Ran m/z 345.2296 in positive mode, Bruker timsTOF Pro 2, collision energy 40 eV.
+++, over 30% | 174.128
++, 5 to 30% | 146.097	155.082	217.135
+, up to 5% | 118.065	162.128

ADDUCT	[M+H]+
FORMULA	C19H28N4O2
SMILES	CC(=O)NC1CCN(C(=O)NCc2ccccc2N2CCCCC2)C1
NAME	3-acetamido-N-{[2-(piperidin-1-yl)phenyl]methyl}pyrrolidine-1-carboxamide
